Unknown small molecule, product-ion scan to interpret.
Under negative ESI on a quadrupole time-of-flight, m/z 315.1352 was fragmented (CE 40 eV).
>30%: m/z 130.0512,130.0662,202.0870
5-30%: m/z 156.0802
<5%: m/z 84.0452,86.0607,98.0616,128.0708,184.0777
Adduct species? [M-H]-. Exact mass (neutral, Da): 316.1423. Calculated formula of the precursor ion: C17H19N2O4-. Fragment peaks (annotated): 156.0802 C11H10N-; 130.0662 C9H8N-; 130.0512 C5H8NO3-. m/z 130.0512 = C5H8NO3-. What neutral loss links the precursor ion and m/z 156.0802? C6H9NO4. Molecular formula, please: C17H20N2O4. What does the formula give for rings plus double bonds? 9. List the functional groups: carboxylic acid; amide; benzene ring; indole; morpholine. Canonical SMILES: Cc1cccc2c(CCC(=O)N3CCOCC3C(=O)O)c[nH]c12.
